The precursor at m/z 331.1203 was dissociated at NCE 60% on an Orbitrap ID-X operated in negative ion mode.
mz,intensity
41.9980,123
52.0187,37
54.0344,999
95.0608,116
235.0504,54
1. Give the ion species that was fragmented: [M-H]-
2. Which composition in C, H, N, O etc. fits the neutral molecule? C19H16N4O2
3. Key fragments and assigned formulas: 235.0504 C14H7N2O2-; 95.0608 C5H7N2-; 41.9980 CNO-
4. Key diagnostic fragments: 41.9980 = cyanate
5. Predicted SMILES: Cc1cc(C(=O)Nc2cccc(-c3nc4ccccc4o3)c2)n(C)n1
